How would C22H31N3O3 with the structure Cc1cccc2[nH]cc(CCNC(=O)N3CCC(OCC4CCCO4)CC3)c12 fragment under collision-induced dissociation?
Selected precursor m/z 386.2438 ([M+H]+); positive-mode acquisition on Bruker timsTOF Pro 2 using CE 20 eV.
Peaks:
peak 386.2445 / 1.000
peak 284.1761 / 0.339
peak 212.1281 / 0.082
peak 201.1025 / 0.116
peak 187.1233 / 0.104
peak 186.1493 / 0.664
peak 158.0968 / 0.221
peak 110.0603 / 0.112
peak 85.0651 / 0.042
peak 84.0810 / 0.199
